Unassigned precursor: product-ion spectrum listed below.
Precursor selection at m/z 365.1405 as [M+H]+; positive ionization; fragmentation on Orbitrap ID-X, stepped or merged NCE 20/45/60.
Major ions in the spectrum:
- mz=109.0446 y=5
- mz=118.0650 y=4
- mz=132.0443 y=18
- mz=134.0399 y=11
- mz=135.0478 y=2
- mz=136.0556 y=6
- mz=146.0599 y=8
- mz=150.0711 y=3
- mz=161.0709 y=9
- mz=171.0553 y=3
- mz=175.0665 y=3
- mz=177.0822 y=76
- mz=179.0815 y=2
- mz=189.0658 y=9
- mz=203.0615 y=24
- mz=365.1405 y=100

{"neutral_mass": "364.1336", "precursor_ion": "C20H18FN4O2+", "fragments": "203.0615 C11H8FN2O+; 177.0822 C10H10FN2+; 132.0443 C8H6NO+", "diagnostic_ions": "109.0446 = fluorobenzyl", "formula": "C20H17FN4O2", "rdbe": "14", "groups": "amide, lactam, benzene ring, pyrazole, aryl fluoride", "smiles": "Cn1nc(-c2ccc(F)cc2)cc1C(=O)Nc1ccc2c(c1)C(=O)NCC2"}
